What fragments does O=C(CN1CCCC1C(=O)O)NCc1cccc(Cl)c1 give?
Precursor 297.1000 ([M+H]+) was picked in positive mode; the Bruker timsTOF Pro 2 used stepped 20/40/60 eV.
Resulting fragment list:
over 30% at m/z 251.0955 [C13H16ClN2O+], 128.0713 [C6H10NO2+], 100.0766 [C5H10NO+].
5 to 30% at m/z 297.1007 [C14H18ClN2O3+], 82.0666 [C5H8N+], 125.0163 [C7H6Cl+], 70.0667 [C4H8N+].
up to 5% at m/z 84.0821 [C5H10N+].
